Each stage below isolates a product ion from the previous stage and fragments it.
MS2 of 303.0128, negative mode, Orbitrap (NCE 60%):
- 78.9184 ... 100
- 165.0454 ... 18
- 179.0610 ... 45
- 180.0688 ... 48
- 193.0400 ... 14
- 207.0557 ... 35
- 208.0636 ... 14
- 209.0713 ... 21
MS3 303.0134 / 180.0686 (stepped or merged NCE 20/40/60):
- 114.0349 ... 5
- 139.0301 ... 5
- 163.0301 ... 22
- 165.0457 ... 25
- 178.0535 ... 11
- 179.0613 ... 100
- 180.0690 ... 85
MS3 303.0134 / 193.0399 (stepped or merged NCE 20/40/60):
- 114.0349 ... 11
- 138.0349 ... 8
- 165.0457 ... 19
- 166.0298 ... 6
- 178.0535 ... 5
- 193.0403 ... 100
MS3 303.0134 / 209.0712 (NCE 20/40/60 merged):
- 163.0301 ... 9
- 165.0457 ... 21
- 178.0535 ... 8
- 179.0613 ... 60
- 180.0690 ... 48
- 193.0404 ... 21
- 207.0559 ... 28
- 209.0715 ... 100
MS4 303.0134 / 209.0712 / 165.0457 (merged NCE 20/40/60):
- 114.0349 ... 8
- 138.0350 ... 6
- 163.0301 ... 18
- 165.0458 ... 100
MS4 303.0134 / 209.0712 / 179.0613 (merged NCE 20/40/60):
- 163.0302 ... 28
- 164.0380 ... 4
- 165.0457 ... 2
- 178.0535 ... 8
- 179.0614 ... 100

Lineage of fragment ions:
C14H12BrN2O-, minus C2H4BrO gives C12H8N2-
C14H12BrN2O-, minus CH3Br gives C13H9N2O-, minus C2H4O gives C11H5N2-
C14H12BrN2O-, minus CH3Br gives C13H9N2O-, minus CH2O gives C12H7N2-
adduct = [M-H]-
formula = C14H13BrN2O
smiles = CC(C)(C)c1cc(C=C(C#N)C#N)cc(Br)c1O
